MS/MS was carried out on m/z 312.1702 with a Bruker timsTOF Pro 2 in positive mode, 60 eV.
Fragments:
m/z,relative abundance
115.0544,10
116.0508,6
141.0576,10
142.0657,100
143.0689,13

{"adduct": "[M+H]+", "neutral_mass": "311.1634", "formula": "C18H21N3O2", "precursor_ion": "C18H22N3O2+", "fragments": "142.0657 C10H8N+, 141.0576 C10H7N+", "groups": "amide, benzene ring, pyridine, piperidine", "smiles": "CC1CCC(C(N)=O)CN1C(=O)Cc1cccc2cccnc12"}
